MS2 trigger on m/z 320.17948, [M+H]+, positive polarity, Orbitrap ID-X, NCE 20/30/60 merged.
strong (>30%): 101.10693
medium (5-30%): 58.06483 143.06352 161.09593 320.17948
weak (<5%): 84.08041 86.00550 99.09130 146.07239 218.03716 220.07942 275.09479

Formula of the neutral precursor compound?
C17H25N3OS
functional_groups:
amide, tertiary amine, benzene ring, piperazine
Please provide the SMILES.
CN1CCN(C(=S)NC(=O)c2ccc(C(C)(C)C)cc2)CC1
